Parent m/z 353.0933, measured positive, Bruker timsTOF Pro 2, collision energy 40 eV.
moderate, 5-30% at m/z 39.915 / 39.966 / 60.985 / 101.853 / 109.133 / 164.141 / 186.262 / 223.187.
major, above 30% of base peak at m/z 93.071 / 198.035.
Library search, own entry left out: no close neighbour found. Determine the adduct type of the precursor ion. [M+Na]+. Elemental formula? C17H18N2O3S. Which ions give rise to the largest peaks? 198.035 C10H9NNaS+; 93.071 C7H9+. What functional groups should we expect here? carboxylic acid, amide, benzene ring, thiazole. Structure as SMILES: Cc1ccccc1-c1nc(C(=O)NC2(C(=O)O)CCCC2)cs1.
